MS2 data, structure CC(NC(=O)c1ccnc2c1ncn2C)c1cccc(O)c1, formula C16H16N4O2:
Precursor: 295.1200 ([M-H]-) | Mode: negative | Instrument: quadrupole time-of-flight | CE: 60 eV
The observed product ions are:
119.051 100
117.033 19
93.035 7
116.024 5
91.055 3
